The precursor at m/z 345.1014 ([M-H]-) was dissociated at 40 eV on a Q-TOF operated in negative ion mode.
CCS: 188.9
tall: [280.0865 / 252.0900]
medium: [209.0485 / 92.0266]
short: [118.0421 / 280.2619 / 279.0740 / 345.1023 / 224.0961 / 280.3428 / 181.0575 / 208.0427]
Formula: C18H19ClN2O3
Smiles: CN(C)C(=O)c1ccc(Cl)c(NC(=O)c2cccc(OCC)c2)c1
